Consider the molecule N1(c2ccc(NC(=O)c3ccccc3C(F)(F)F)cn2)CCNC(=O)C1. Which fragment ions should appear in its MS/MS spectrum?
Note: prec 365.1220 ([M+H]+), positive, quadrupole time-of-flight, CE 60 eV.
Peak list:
peak | m/e | I(rel)
---: | ---: | ---:
1 | 78.0343 | 7
2 | 92.0499 | 13
3 | 93.0451 | 20
4 | 105.0451 | 14
5 | 108.0687 | 9
6 | 117.0451 | 20
7 | 119.0609 | 100
8 | 135.0798 | 12
9 | 145.0265 | 19
10 | 173.0214 | 32
11 | 197.0514 | 18
12 | 213.0822 | 6
13 | 214.0773 | 8
14 | 226.0784 | 9
15 | 238.0785 | 5
16 | 240.0934 | 26
17 | 245.0521 | 5
18 | 274.0787 | 5
19 | 288.0946 | 5
20 | 308.1019 | 5
Ion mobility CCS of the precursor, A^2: 186.2
